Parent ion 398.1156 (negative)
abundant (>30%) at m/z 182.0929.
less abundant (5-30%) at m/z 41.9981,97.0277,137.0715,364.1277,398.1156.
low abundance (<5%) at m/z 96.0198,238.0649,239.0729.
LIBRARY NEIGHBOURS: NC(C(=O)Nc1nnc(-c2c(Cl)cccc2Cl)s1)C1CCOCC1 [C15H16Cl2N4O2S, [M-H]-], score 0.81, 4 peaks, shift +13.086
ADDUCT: [M-H]-
NEUTRAL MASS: 399.1228
FORMULA: C18H20F3N3O2S
FRAGMENTS: 137.0715 C7H9N2O-; 41.9981 CNO-
DIAGNOSTIC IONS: 41.9981 = cyanate
SMILES: C(N)(C(=O)Nc1ncc(Cc2ccc(C(F)(F)F)cc2)s1)C1CCOCC1
INSTRUMENT: Orbitrap ID-X
COLLISION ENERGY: stepped or merged NCE 20/30/60
